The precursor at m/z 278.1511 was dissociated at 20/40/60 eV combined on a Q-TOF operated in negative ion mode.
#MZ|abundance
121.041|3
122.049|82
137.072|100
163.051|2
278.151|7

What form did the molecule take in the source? [M-H]-
Monoisotopic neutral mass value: 279.1583
Which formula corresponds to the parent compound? C14H21N3O3
Q: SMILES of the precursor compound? Cc1cc(=O)n(C)cc1NC(=O)NC(C)C1CCCO1
